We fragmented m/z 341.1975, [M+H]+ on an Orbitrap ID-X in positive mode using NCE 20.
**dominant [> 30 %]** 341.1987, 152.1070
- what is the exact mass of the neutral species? 340.1899
- Which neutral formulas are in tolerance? C19H24N4O2 (+0.9 ppm), C15H29FO7 (+1.4 ppm), C11H28N6O4S (+2.8 ppm); 19 CHNOPSFCl formulas within 5 ppm
- Elemental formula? C19H24N4O2
- IHD? 10
- Structural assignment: CNC(=O)c1cc2cc(NC(=O)C3CCN(C4CC4)CC3)ccc2[nH]1
